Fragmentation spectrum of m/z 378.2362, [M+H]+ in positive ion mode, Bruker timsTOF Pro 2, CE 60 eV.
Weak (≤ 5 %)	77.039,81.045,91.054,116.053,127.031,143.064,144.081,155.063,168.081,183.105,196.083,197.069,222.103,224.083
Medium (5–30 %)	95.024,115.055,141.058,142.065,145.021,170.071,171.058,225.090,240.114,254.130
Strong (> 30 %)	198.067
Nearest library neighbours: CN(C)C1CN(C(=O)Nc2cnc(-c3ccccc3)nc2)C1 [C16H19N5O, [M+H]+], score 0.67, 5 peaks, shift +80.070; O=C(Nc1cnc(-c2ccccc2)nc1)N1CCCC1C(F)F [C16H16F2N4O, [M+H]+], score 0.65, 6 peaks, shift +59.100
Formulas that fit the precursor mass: C21H29F2N3O (+2.8 ppm), C18H36ClN3OS (+5.7 ppm), C14H26F3N9 (+6.9 ppm), C13H28F5N7 (-9.8 ppm); 30 CHNOPSFCl formulas within 10 ppm
Molecular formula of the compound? C21H29F2N3O
Compound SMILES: CC(C)c1cccc(C(C)C)c1NC(=O)c1nn(CC(C)C)cc1C(F)F
